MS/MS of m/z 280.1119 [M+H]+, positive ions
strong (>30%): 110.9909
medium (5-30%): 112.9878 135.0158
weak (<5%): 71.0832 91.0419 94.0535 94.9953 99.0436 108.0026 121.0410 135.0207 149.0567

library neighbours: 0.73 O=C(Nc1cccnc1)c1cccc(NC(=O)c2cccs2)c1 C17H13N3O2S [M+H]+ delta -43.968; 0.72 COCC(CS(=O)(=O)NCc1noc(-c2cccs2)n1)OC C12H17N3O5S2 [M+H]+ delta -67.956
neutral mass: 279.1041
candidate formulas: C11H11F2N7 (+0.8 ppm), C13H17N3O2S (+1.7 ppm), C15H15F2NO2 (-8.8 ppm), C13H14FN3O3 (+9.7 ppm), C7H17ClF3N5O (-9.8 ppm); 24 CHNOPSFCl formulas within 10 ppm
formula: C13H17N3O2S
rdbe: 7
smiles: CC(C)(C)CC(=O)NCc1noc(-c2cccs2)n1
instrument: Bruker timsTOF Pro 2
collision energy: 60 eV
ccs: 164.0
